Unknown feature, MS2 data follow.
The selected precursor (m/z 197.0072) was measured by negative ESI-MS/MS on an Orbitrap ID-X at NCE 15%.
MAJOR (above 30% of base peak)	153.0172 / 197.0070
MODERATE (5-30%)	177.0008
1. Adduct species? [M-H]-
2. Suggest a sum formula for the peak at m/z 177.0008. C9H5O2S-
3. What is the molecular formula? C9H7FO2S
4. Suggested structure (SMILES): O=C(O)C1Cc2c(F)cccc2S1
